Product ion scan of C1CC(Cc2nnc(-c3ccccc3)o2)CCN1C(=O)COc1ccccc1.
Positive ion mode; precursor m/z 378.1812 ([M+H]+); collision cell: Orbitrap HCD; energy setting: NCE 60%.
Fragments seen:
# mid-size peaks (5-30%)
96.080,104.049,199.086,123.091,80.049,131.060,105.044,227.118,77.038,96.044,94.065,95.073,67.054,111.091
# big peaks (above 30% of base peak)
82.065,213.102,107.049,79.054,105.033,95.049
